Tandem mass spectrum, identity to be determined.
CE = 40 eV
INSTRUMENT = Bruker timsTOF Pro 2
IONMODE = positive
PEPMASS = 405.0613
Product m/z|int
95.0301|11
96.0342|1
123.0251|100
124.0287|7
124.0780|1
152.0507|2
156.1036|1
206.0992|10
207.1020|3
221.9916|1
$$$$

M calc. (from [M+H]+): 405.0613 - 1.0073 = 404.0540 Da
Allowing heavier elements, C19H18BrFN2O2 fits at +1.1 ppm (RDBE 11).
Assigned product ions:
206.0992 C12H13FNO+, loss of C7H6BrNO
123.0251 C7H4FO+, loss of C12H15BrN2O
95.0301 C6H4F+, loss of C13H15BrN2O2
Matched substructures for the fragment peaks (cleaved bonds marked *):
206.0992 *C1CCN(C(=O)c2ccc(F)cc2)CC1
123.0251 *C(=O)c1ccc(F)cc1
95.0301 *c1ccc(F)cc1
So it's O=C(Nc1ccc(Br)cc1)C1CCN(C(=O)c2ccc(F)cc2)CC1, which fits C19H18BrFN2O2.
